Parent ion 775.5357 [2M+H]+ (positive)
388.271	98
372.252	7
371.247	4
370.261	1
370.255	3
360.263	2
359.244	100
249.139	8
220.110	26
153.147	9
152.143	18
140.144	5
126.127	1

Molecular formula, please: C21H33N5O2. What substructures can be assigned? amide, secondary amine, piperidine, pyrazole. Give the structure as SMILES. CC1(C)CNC1C1CCN(C(=O)c2cc3n(n2)CC2(CCNCC2)OC3)CC1. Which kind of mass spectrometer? Bruker timsTOF Pro 2. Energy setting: 60 eV. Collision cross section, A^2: 290.0.
